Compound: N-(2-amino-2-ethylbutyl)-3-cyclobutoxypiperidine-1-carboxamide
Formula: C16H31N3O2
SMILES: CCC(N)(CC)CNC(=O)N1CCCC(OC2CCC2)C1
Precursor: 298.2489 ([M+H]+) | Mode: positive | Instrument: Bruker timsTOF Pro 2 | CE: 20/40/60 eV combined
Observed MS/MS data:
> 30 % | 84.081, 156.139, 281.223, 298.249
5–30 % | 128.071, 138.128, 143.118, 182.118, 227.176
≤ 5 % | 110.097, 199.145
CCS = 172.1
